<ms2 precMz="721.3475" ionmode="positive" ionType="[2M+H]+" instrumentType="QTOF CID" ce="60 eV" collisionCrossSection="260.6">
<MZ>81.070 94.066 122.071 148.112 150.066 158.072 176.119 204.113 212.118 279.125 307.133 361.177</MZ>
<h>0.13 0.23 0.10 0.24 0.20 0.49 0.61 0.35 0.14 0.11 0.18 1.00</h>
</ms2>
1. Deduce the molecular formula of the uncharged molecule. C20H20N6O
2. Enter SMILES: c1cc(-c2noc(C3CCc4nnn(C5CCC5)c4C3)n2)c2cc[nH]c2c1
